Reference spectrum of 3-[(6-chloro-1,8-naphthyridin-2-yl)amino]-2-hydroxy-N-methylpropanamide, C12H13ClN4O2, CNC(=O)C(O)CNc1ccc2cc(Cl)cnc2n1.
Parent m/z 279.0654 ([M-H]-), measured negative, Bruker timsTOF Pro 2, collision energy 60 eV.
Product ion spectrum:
> 30 %:
129.0449 [C8H5N2-],178.0168 [C8H5ClN3-],156.0559 [C9H6N3-]
5–30 %:
151.0059,115.0275,177.0244 [C9H6ClN2-],202.0201
≤ 5 %:
140.0251 [C8H2N3-]
CCS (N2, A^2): 160.6
